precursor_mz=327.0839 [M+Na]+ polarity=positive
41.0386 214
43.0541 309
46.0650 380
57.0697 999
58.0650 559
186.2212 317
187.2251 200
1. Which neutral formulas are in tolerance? C16H16O6 (0.0 ppm), C11H23Cl2FN2S (+1.2 ppm), C7H18F2N6OS2 (-1.6 ppm), C8H14FN8O2P (-4.8 ppm); 30 CHNOPSFCl formulas within 5 ppm
2. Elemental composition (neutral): C16H16O6
3. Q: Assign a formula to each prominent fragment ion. 57.0697 C4H9+, 43.0541 C3H7+, 41.0386 C3H5+
4. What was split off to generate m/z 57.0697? C12H7NaO6
5. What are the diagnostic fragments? 57.0697 = butyl cation
6. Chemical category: Phenylpropanoids and polyketides > Coumarins and derivatives > Furanocoumarins
7. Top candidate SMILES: CC(C)(O)C(O)COc1c2occc2cc2ccc(=O)oc12
8. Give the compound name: Heraclenol
9. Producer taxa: Skimmia laureola, Rhadinothamnus rudis and others
10. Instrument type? Orbitrap ID-X
11. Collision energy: 60% (normalized)
